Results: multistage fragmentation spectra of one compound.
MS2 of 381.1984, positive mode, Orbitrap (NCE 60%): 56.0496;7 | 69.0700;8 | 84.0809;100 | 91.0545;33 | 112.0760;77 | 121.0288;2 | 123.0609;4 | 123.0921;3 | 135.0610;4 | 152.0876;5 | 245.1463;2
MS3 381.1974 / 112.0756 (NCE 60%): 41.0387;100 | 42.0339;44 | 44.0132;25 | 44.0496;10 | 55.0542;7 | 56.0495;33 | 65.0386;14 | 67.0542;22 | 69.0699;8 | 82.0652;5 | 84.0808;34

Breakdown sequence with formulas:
C23H26FN2O2+, minus C17H16FNO gives C6H10NO+
How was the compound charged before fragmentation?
[M+H-H2O]+
Which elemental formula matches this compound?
C23H27FN2O3
SMILES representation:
CC(O)(CNC(=O)C1CCCN(C(=O)Cc2ccccc2)C1)c1ccc(F)cc1
